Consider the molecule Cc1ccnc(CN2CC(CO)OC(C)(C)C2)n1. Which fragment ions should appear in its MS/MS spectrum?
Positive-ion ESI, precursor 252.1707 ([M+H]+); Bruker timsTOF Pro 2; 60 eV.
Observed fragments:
(67.0296) 29, (68.0501) 45 "C4H6N+", (80.0504) 120 "C5H6N+", (84.0815) 311 "C5H10N+", (93.0455) 72 "C5H5N2+",
(95.0610) 254 "C5H7N2+", (98.0970) 38 "C6H12N+", (107.0611) 136 "C6H7N2+", (108.0688) 1000 "C6H8N2+", (136.0878) 55 "C7H10N3+",
(145.0766) 52 "C9H9N2+"
Ion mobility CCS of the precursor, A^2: 159.6
